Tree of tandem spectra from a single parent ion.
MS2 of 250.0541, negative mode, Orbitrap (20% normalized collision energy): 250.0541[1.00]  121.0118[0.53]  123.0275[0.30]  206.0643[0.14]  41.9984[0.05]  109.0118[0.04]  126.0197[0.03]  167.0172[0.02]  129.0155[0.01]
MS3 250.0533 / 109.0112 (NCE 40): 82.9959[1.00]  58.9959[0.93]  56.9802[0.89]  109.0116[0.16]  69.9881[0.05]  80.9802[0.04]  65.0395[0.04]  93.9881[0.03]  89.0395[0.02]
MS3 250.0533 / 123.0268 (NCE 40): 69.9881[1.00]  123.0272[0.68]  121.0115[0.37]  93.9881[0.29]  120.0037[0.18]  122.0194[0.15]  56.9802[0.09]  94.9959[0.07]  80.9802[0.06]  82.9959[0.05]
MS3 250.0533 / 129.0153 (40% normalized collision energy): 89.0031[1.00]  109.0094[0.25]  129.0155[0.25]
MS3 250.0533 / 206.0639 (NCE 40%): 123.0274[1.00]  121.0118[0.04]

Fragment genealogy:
C12H12NO3S-, minus C6H7NO3 gives C6H5S-
C12H12NO3S-, minus C5H5NO3 gives C7H7S-
C12H12NO3S-, minus CO2 gives C11H12NOS-
Question: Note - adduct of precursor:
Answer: [M-H]-
Question: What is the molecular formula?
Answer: C12H13NO3S
Question: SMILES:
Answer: C(=O)(NC1(C(=O)O)CC1)c1cc2c(s1)CCC2
